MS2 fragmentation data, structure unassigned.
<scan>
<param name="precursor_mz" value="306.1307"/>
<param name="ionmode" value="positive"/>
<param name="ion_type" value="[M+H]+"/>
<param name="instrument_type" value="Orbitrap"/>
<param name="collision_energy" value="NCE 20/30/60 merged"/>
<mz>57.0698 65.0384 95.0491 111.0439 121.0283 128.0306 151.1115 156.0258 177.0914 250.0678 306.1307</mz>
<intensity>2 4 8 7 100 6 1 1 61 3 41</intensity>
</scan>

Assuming [M+H]+, what neutral mass results? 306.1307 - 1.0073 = 305.1234 Da.
formula_candidates=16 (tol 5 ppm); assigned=C17H17F2NO2; error=+2.3 ppm; rdbe=9
Fragment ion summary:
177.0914 C11H13O2+, loss of C6H5F2N
128.0306 C6H4F2N+, loss of C11H14O2
121.0283 C7H5O2+, loss of C10H13F2N
95.0491 C6H7O+, loss of C11H11F2NO
65.0384 C5H5+, loss of C12H13F2NO2
Q: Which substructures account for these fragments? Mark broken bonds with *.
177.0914 *C(=O)c1ccc(OCCCC)cc1
128.0306 *Nc1ccc(F)cc1F
121.0283 *Oc1ccc(C(*)=O)cc1
95.0491 *Oc1ccc(*)cc1
Compound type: Anilides
We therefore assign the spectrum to CCCCOc1ccc(C(=O)Nc2ccc(F)cc2F)cc1, a compound of formula C17H17F2NO2.
